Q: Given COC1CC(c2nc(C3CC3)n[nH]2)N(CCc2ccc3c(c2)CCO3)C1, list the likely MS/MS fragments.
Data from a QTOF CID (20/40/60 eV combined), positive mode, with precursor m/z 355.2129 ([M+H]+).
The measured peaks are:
strong (>30%): 147.081 [C10H11O+] 355.214 [C20H27N4O2+]
medium (5-30%): 91.055 [C7H7+] 107.050 [C7H7O+] 119.086 [C9H11+] 246.149 [C15H20NO2+]
weak (<5%): 117.070 [C9H9+] 128.062 [C10H8+] 129.070 [C10H9+] 132.057 [C7H6N3+]
